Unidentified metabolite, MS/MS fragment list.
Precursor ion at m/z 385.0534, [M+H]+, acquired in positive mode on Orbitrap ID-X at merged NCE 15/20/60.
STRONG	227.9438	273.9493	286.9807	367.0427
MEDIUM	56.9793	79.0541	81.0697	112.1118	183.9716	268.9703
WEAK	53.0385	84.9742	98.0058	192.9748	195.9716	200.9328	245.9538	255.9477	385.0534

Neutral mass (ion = [M+H]+): 385.0534 - 1.0073 = 384.0461 Da.
formula_candidates=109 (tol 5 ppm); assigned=C17H18Cl2N2O2S; error=-1.3 ppm; rdbe=9
Product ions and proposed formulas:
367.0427 C17H17Cl2N2OS+, loss of water (H2O)
286.9807 C11H9Cl2N2OS+, loss of C6H10O
227.9438 C9H4Cl2NS+, loss of C8H15NO2
81.0697 C6H9+, loss of C11H10Cl2N2O2S
79.0541 C6H7+, loss of C11H12Cl2N2O2S
Compound: CN(CC1(O)CCCC1)C(=O)c1csc(-c2ccc(Cl)cc2Cl)n1; Formula: C17H18Cl2N2O2S
